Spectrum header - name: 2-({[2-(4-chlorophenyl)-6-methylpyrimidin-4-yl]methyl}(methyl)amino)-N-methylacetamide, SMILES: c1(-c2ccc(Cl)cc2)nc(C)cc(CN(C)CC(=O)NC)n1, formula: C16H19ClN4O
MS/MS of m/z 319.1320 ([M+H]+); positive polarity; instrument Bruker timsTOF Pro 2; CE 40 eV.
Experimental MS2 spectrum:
**high (>30%)** 138.011 / 219.069 / 260.096
**mid (5-30%)** 115.087 / 205.053 / 217.053 / 218.060 / 220.067 / 231.069 / 232.067 / 258.079
**low (<5%)** 246.080
Collision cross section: 176.0
